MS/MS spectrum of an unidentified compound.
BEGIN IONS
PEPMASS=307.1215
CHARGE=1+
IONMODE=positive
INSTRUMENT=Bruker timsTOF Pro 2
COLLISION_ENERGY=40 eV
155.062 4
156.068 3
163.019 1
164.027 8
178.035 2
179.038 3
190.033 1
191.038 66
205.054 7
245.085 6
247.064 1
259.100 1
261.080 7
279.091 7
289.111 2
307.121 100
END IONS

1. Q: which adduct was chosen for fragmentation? [M+H]+
2. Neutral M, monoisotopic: 306.1135
3. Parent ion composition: C16H20ClN2O2+
4. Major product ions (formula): 279.091 C14H16ClN2O2+; 261.080 C14H14ClN2O+; 245.085 C14H14ClN2+; 205.054 C11H10ClN2+; 191.038 C10H8ClN2+; 179.038 C9H8ClN2+; 164.027 C9H7ClN+; 156.068 C10H8N2+
5. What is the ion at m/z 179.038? C9H8ClN2+
6. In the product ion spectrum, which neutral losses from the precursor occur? C2H4 (ethylene) to 279.091
7. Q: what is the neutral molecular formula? C16H19ClN2O2
8. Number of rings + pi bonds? 8
9. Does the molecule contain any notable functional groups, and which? alcohol; methoxy; aniline nitrogen; benzene ring; pyridine; piperidine; aryl chloride
10. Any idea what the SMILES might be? COCC1(O)CCN(c2ccnc3c(Cl)cccc23)CC1
